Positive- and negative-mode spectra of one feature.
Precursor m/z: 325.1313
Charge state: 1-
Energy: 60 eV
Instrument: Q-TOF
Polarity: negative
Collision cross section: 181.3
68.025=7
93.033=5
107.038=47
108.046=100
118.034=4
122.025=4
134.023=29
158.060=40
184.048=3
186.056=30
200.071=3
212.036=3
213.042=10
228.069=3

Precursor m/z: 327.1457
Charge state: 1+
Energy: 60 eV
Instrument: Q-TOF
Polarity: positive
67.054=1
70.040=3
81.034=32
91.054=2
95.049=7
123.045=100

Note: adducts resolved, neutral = 326.1386 from 325.1313 as [M-H]-; 326.1384 from 327.1457 as [M+H]+.
Question: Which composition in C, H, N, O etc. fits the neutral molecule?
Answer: C17H18N4O3
Question: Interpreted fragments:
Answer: from the [M+H]+ precursor, 123.045 C7H7O2+, 95.049 C6H7O+, 81.034 C5H5O+
Question: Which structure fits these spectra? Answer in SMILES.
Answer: Cc1cc(C(=O)Nc2cccc(OCCn3cncn3)c2)c(C)o1
